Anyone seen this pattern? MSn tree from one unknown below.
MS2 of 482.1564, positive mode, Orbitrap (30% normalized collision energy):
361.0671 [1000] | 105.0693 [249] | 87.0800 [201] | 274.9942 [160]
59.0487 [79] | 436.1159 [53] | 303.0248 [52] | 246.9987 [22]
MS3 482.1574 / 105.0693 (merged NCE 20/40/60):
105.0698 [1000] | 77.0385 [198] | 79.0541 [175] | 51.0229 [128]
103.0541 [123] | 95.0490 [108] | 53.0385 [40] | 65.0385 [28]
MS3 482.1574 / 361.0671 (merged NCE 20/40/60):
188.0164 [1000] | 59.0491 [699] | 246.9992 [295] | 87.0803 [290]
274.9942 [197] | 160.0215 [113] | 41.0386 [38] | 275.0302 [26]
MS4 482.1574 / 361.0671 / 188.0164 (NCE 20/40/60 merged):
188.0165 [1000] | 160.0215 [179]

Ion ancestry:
C25H28N3O3S2+, minus C17H19N3O3S2 gives C8H9+
C25H28N3O3S2+, minus C8H11N gives C17H17N2O3S2+
adduct	[M+H]+
formula	C25H27N3O3S2
smiles	CCOCCCn1c(SCC(=O)NCc2ccc(C)cc2)nc2c(sc3ccccc32)c1=O
